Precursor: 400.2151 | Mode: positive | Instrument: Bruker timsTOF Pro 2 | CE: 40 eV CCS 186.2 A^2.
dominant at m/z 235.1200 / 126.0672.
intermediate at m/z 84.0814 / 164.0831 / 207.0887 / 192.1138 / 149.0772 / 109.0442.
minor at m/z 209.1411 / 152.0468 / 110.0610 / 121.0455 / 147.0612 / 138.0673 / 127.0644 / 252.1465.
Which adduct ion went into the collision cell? [M+H]+. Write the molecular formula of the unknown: C21H26FN5O2. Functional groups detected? methoxy, aniline nitrogen, urea, benzene ring, piperidine, pyrimidine, aryl fluoride. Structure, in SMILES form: COc1ccnc(NC2CCN(C(=O)NCC3(c4cccc(F)c4)CC3)CC2)n1. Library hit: N-{[1-(3-fluorophenyl)cyclopropyl]methyl}-4-[(4-methoxypyrimidin-2-yl)amino]piperidine-1-carboxamide.
